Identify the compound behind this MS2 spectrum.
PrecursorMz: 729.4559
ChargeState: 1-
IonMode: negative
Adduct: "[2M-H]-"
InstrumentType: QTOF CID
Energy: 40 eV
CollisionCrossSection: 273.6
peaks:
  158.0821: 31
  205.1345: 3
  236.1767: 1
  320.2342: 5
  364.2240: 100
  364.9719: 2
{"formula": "C19H31N3O4", "smiles": "Cc1nn(CC(C)C)c(C)c1CCC(=O)N(CC(=O)O)C1CCOCC1"}
